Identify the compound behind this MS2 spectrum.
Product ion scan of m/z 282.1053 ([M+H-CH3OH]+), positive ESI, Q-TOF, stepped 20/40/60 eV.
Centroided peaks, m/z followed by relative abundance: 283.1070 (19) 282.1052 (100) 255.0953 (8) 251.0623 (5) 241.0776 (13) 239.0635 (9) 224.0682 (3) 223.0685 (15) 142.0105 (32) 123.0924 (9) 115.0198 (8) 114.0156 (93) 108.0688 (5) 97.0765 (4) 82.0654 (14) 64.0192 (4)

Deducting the [M+H-CH3OH]+ adduct from the precursor gives 282.1053 + 31.0189 = 313.1242 Da.
At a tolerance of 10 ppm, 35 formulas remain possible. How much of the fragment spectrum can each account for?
C14H17F2N3O3 +1.4 ppm, 91%
C9H18ClF2N7O +4.1 ppm, 91%
C8H18F2N7O2P +4.7 ppm, 91%
C9H20FN5O4S +7.1 ppm, 91%
Tie-break: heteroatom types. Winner C14H17F2N3O3 (+1.4 ppm, RDBE 7); runner-up C9H18ClF2N7O needs more element kinds.
Which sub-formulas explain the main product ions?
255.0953 C12H13F2N2O2+, loss of hydrogen cyanide (CHN)
251.0623 C12H9F2N2O2+, loss of methylamine (CH5N)
241.0776 C11H11F2N2O2+, loss of C2H3N
239.0635 C11H9F2N2O2+, loss of C2H5N
223.0685 C11H9F2N2O+, loss of C2H5NO
142.0105 C6H2F2NO+, loss of C7H12N2O
114.0156 C5H2F2N+, loss of C8H12N2O2
97.0765 C5H9N2+, loss of C8H5F2NO2
82.0654 C5H8N+, loss of C8H6F2N2O2
Fragment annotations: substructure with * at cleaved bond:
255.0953 *C1(COC)CCCN1C(=O)c1ncc(F)cc1F
251.0623 *CC1(C(*)=O)CCCN1C(=O)c1ncc(F)cc1F
241.0776 *OCC1(*)CCCN1C(=O)c1ncc(F)cc1F
223.0685 *CC1(*)CCCN1C(=O)c1ncc(F)cc1F
In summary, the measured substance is O(C)CC1(C(=O)NC)CCCN1C(=O)c1ncc(F)cc1F, of composition C14H17F2N3O3.
